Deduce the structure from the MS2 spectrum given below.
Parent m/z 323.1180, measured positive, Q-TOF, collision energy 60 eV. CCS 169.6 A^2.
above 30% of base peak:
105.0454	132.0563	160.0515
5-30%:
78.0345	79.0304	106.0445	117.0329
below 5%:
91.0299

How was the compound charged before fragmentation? [M+H]+. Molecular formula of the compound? C14H18N4O3S. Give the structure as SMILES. Cc1nn2cccnc2c1C(=O)NCC1(S(C)(=O)=O)CCC1.
